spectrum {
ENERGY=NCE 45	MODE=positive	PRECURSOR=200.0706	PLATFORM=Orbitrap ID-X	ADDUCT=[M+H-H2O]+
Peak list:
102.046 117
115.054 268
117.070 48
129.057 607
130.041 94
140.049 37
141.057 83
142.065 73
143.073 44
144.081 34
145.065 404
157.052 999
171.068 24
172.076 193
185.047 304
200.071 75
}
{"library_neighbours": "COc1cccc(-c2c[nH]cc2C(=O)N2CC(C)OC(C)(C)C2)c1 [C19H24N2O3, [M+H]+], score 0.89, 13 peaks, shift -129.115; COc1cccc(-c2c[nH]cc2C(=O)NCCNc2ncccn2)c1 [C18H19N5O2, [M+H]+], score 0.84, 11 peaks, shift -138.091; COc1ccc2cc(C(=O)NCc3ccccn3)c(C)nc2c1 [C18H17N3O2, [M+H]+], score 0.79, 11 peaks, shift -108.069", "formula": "C12H11NO3", "name": "4-(3-methoxyphenyl)-1H-pyrrole-3-carboxylic acid", "smiles": "COc1cccc(-c2c[nH]cc2C(=O)O)c1"}
